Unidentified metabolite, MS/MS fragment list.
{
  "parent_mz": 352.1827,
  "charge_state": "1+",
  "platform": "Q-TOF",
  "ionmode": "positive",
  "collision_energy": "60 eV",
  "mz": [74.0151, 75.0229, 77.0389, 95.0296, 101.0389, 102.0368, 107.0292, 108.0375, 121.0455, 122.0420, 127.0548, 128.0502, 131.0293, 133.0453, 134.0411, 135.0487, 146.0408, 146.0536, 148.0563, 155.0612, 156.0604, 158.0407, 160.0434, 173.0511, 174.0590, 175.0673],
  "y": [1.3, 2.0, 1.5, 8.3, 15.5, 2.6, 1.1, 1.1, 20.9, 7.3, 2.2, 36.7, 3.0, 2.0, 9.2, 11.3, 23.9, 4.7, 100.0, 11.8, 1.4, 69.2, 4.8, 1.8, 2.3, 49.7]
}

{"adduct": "[M+H]+", "neutral_mass": "351.1747", "precursor_ion": "C21H23FN3O+", "fragments": "175.0673 C10H8FN2+; 158.0407 C10H5FN+; 146.0408 C9H5FN+; 101.0389 C8H5+; 95.0296 C6H4F+", "formula": "C21H22FN3O", "rdbe": "12", "groups": "secondary amine, benzene ring, pyrazole, aryl fluoride", "smiles": "Fc1ccccc1-c1n[nH]cc1CNCC1CCOC1c1ccccc1"}
